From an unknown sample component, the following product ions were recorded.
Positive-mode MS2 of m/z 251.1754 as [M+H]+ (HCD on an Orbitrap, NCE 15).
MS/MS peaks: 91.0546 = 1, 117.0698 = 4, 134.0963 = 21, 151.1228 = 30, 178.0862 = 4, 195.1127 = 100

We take [M+H]+, so the intact neutral weighs 251.1754 - 1.0073 = 250.1681 Da.
4 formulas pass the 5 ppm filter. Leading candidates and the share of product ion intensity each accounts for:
C14H22N2O2 0.0 ppm, 99%
C7H22N8S -2.8 ppm, 0%
C9H23ClN6 +3.4 ppm, 0%
Note: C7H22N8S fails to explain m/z 151.1228, but C14H22N2O2 accounts for it as C9H15N2+.
Consensus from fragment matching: C14H22N2O2 (0.0 ppm error, RDBE 5).
Here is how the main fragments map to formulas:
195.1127 C10H15N2O2+, loss of butene (C4H8)
178.0862 C10H12NO2+, loss of C4H11N
151.1228 C9H15N2+, loss of C5H8O2 (Boc group as isobutene + CO2)
134.0963 C9H12N+, loss of C5H11NO2
117.0698 C9H9+, loss of C5H14N2O2
Annotation: CC(C)(C)OC(=O)NCC(N)Cc1ccccc1, C14H22N2O2
